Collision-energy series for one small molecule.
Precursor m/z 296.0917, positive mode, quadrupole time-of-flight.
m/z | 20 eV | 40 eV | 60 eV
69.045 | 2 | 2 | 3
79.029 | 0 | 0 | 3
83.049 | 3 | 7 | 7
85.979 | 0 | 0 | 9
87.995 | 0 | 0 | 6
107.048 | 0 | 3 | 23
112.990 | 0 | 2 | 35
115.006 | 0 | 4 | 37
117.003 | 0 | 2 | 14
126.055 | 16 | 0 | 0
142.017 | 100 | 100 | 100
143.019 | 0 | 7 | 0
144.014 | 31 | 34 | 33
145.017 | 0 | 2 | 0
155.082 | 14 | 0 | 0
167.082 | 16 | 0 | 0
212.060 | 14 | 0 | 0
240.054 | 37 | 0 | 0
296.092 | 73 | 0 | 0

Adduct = [M+H]+
Formula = C12H14ClN5O2
Smiles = Cc1noc(C2OCCC2CNc2ncc(Cl)cn2)n1
Name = 5-chloro-N-{[(2S,3S)-2-(3-methyl-1,2,4-oxadiazol-5-yl)oxolan-3-yl]methyl}pyrimidin-2-amine
